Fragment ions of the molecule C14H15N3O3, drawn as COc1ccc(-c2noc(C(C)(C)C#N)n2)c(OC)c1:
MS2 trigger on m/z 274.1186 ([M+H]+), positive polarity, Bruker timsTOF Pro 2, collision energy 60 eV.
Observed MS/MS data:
DOMINANT [> 30 %]: 187.073 186.067 173.059 185.063 201.054 215.069 188.082 216.077 [C11H10N3O2+] 170.071 230.093 [C12H12N3O2+] 200.082 [C11H10N3O+] 158.071 172.052 157.064 161.071 [C9H9N2O+] 160.087 133.076 [C8H9N2+] 199.077 171.079.
